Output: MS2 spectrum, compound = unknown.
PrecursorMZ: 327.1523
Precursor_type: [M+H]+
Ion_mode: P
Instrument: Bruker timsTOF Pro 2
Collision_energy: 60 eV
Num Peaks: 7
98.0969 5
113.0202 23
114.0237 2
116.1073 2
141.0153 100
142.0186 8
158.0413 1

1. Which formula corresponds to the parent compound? C16H20F2N2O3
2. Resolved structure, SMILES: CC1CN(C(=O)CCNC(=O)c2ccc(F)cc2F)CC(C)O1
